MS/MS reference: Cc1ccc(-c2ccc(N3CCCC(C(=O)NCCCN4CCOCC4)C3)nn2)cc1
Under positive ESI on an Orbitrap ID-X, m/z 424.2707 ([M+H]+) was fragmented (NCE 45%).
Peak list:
126.0910: 0.02 = C7H12NO+
128.1062: 0.04
152.1067: 0.08 = C9H14NO+
187.0863: 0.03
252.1492: 0.06 = C16H18N3+
280.1445: 1.00 = C17H18N3O+
337.2022: 0.14 = C20H25N4O+
424.2709: 0.03 = C24H34N5O2+
